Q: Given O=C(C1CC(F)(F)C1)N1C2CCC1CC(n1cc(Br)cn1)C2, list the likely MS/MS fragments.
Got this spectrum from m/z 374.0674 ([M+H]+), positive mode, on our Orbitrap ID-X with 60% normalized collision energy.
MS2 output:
high, 30-100%: 110.0968 [C7H12N+] | mid, 5-30%: 67.0543 [C5H7+] / 68.0496 [C4H6N+] / 93.0701 [C7H9+] / 154.0780 | low, 0-5%: 91.0356 [C4H5F2+] / 91.0543 [C7H7+]
